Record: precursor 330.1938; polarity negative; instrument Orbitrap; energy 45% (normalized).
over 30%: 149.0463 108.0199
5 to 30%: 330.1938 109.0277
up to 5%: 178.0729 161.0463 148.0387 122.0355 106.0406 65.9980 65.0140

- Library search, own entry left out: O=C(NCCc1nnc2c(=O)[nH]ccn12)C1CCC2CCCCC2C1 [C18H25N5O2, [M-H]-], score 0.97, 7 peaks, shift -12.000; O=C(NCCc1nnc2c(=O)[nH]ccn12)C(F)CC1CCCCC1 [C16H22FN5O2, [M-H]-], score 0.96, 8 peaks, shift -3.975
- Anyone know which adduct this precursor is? [M-H]-
- What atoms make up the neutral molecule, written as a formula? C17H25N5O2
- Identify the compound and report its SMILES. CC(C)C1CCC(C(=O)NCCc2nnc3c(=O)[nH]ccn23)CC1
